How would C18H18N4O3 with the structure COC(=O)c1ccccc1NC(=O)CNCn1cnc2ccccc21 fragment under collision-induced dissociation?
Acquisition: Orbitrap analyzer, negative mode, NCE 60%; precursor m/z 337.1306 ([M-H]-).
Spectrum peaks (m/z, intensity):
92.050 (54, C6H6N-), 120.045 (27, C7H6NO-), 130.053 (16, C8H6N2-), 131.061 (100, C8H7N2-), 135.032 (27), 150.055 (34, C8H8NO2-), 175.050 (28, C9H7N2O2-)
